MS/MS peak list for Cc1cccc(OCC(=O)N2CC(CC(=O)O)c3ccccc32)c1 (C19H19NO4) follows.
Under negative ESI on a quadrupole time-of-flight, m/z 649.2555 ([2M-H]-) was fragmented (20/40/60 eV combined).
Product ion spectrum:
107.0504 (10, C7H7O-), 176.0720 (5, C10H10NO2-), 222.1294 (5, C16H16N-), 280.1352 (9, C18H18NO2-), 324.1255 (100, C19H18NO4-)
CCS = 246.6
